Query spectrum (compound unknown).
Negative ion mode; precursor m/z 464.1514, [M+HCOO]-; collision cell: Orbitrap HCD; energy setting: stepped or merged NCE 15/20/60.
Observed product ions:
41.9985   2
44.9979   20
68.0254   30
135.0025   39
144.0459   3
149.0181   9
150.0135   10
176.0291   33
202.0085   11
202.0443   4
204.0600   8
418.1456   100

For [M+HCOO]- the neutral molecule weighs 464.1514 - 44.9982 = 419.1532.
Candidates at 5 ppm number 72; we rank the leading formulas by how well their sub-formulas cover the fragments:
C16H24F2N5O4P -0.5 ppm, 100%
C15H20F3N7O4 +0.7 ppm, 100%
C21H21N7OS +0.9 ppm, 100%
C17H24ClF2N5O3 -0.9 ppm, 100%
C20H23ClFN5O2 +1.8 ppm, 100%
NOTE: C21H21N7OS and C15H20F3N7O4 tie on coverage -> reporting C21H21N7OS (+0.9 ppm, RDBE 15)
Main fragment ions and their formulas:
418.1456 C21H20N7OS-, loss of formic acid from the adduct (CH2O2)
204.0600 C10H10N3S-, loss of C12H12N4O3
202.0443 C10H8N3S-, loss of C12H14N4O3
202.0085 C9H4N3OS-, loss of C13H18N4O2
176.0291 C8H6N3S-, loss of C14H16N4O3
150.0135 C6H4N3S-, loss of C16H18N4O3
149.0181 C7H5N2S-, loss of C15H17N5O3
135.0025 C6H3N2S-, loss of C16H19N5O3
68.0254 C2H2N3-, loss of C20H20N4O3S
Bond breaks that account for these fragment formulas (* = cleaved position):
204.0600 *C1CCCN1c1ncnc2sccc12
202.0443 *C1CCCN1c1ncnc2sccc12
176.0291 *CCN(*)c1ncnc2sccc12
150.0135 *N(*)c1ncnc2sccc12
Assigned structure O=C(NCc1cccc(Cn2cncn2)c1)C1CCCN1c1ncnc2sccc12; molecular formula C21H21N7OS.
